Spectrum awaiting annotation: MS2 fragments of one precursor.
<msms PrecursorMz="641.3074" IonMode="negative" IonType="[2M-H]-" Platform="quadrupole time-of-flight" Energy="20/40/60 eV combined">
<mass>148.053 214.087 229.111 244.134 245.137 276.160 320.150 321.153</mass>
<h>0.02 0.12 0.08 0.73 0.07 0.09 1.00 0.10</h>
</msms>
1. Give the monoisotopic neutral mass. 321.1576
2. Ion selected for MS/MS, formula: C34H45N2O10-
3. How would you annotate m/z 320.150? C17H22NO5-
4. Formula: C17H23NO5
5. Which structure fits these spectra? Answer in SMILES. COc1c(C)cc(C(=O)N2CC(OC)CC2CC(=O)O)cc1C
